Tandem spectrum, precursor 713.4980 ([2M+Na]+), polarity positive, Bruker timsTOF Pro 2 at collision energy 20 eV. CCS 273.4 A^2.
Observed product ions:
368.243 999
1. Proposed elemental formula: C19H31N5O
2. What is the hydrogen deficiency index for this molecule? 7
